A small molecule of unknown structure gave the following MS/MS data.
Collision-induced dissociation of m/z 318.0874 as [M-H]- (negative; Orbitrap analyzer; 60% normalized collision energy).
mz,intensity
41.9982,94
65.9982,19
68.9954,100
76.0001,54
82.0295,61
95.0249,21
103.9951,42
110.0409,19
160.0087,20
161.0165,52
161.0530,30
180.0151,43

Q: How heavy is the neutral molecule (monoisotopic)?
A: 319.0944
Q: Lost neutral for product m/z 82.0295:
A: C9H8F4N2O
Q: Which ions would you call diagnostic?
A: 41.9982 = cyanate
Q: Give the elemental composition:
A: C13H13F4N3O2
Q: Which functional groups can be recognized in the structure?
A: amide, urea, benzene ring, trifluoromethyl, aryl fluoride
Q: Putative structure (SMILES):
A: O=C(CN1CCN(c2ccc(F)cc2)C1=O)NCC(F)(F)F
